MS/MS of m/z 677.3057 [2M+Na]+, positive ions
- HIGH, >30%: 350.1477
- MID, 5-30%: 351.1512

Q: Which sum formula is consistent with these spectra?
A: C18H21N3O3
Q: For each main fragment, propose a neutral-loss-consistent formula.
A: 350.1477 C18H21N3NaO3+
Q: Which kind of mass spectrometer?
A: Bruker timsTOF Pro 2
Q: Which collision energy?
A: 40 eV
Q: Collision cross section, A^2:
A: 250.1
